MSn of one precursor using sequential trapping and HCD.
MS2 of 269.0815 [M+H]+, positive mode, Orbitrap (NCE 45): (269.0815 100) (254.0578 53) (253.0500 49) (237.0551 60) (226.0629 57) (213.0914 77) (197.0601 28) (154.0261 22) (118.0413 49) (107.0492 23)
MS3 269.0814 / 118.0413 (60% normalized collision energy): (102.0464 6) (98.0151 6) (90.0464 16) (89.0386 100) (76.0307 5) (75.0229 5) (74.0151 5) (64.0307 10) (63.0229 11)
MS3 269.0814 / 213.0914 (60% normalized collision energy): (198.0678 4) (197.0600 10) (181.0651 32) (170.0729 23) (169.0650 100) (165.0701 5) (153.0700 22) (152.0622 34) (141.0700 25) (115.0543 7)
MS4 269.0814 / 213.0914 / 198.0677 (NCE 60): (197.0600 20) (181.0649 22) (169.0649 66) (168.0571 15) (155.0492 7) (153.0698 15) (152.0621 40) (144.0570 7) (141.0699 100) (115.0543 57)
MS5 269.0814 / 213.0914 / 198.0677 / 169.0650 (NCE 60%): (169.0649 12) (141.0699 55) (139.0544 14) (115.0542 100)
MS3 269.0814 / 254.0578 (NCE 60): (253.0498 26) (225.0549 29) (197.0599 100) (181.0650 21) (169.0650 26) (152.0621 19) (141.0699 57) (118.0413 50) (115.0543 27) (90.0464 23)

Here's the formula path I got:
C16H13O4+, minus C8H7O3 gives C8H6O+
C16H13O4+, minus C2O2 gives C14H13O2+, minus CH3 gives C13H10O2+, minus CHO gives C12H9O+
C16H13O4+, minus CH3 gives C15H10O4+
1. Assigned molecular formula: C16H12O4
2. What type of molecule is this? Isoflavonoids / O-methylated isoflavonoids
3. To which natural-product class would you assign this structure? Shikimates and Phenylpropanoids; Isoflavonoids; Isoflavones
4. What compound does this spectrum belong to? formononetin
5. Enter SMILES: COc1ccc(-c2coc3cc(O)ccc3c2=O)cc1
6. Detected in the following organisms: Trifolium pratense, Dalbergia odorifera, Sophora flavescens and others
